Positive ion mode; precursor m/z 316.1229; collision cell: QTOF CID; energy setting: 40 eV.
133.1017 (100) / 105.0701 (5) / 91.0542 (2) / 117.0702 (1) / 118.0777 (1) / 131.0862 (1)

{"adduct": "[M+H]+", "formula": "C15H17N5OS", "fragments": "133.1017 C10H13+, 105.0701 C8H9+", "smiles": "Cc1cc(C)c(CSc2nnc(Cn3cncn3)o2)c(C)c1"}
